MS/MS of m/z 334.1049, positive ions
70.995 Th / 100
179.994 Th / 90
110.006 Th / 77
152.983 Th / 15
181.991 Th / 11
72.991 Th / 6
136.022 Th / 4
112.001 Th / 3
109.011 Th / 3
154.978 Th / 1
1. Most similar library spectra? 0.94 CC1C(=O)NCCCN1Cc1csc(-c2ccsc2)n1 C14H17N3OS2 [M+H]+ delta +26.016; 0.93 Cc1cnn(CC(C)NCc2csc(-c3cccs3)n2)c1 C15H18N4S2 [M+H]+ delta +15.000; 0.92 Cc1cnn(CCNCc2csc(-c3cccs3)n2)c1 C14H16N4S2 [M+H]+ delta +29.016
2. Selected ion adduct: [M+H]+
3. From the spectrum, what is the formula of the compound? C16H19N3OS2
4. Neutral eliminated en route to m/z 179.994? C8H14N2O
5. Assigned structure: O=C(NC1CC1)C1CCCN1Cc1csc(-c2ccsc2)n1
6. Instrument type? Bruker timsTOF Pro 2
7. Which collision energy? 60 eV
8. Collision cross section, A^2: 176.7
